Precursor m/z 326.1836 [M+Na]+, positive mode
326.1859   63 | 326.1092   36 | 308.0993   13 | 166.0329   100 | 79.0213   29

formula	C17H25N3O2
instrument	Orbitrap ID-X
collision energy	20% (normalized)
